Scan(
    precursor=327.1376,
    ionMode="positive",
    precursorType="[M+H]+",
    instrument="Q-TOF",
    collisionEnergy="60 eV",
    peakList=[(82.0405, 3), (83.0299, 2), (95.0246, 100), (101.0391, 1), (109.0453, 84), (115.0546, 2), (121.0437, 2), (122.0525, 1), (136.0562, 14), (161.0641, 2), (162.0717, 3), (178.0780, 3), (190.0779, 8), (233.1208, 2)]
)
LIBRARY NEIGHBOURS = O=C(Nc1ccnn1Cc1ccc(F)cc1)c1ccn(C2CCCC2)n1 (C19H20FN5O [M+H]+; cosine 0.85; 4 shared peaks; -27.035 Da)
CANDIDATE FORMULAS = C13H24FO6P (+2.7 ppm), C16H15FN6O (+3.6 ppm), C11H21F2N4O3P (-4.9 ppm); 53 CHNOPSFCl formulas within 10 ppm
FORMULA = C16H15FN6O
SMILES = O=C(c1cc[nH]n1)N1CCn2c(Cc3ccccc3F)nnc2C1
